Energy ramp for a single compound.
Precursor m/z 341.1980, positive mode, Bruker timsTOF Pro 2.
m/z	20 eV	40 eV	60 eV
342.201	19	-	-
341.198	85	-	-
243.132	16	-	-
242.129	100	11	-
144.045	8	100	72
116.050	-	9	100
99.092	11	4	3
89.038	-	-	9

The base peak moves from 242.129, C14H16N3O+, at the lowest energy to 116.050, C8H6N+, at the highest.
{"adduct": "[M+H]+", "formula": "C19H24N4O2", "smiles": "O=C(CCN1CCN(C(=O)c2cccc3cc[nH]c23)CC1)NC1CC1"}
